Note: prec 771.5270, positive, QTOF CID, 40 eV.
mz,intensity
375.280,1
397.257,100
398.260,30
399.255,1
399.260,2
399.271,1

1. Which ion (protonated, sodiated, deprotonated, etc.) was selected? [2M+Na]+
2. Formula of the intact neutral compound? C21H34N4O2
3. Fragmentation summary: 397.257 C21H34N4NaO2+
